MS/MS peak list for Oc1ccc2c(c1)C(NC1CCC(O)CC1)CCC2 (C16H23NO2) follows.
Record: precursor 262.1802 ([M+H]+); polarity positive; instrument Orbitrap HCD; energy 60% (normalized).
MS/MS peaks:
STRONG (>30%):
147.080 107.049 91.054 119.085
MEDIUM (5-30%):
132.057 81.070 117.070
WEAK (<5%):
79.054
